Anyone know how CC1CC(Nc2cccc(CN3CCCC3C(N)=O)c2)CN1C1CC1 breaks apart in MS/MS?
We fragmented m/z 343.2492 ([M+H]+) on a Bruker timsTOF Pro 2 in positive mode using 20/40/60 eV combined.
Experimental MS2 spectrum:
strong (>30%): 343.2500 [C20H31N4O+]
medium (5-30%): 187.1238 [C12H15N2+] 170.0973 [C12H12N+] 146.0970 [C10H12N+] 229.1707 [C15H21N2+] 298.2286 [C19H28N3+] 84.0812 [C5H10N+] 108.0814 [C7H10N+] 144.0815 [C10H10N+] 122.0972 [C8H12N+]
weak (<5%): 155.0740 [C11H9N+] 124.1125 [C8H14N+] 172.1127 [C12H14N+] 158.0969 [C11H12N+] 123.1045 [C8H13N+] 132.0811 [C9H10N+]
